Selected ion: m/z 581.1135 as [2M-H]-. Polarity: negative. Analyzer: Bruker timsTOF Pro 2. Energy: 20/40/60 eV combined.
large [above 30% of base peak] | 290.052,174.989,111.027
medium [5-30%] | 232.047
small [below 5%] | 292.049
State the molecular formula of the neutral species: C11H17NO4S2
Groups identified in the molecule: carboxylic acid, sulfonamide, thiophene
2D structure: Cc1cc(C)c(S(=O)(=O)N(CC(=O)O)C(C)C)s1
Chemical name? 2-[N-(propan-2-yl)-3,5-dimethylthiophene-2-sulfonamido]acetic acid
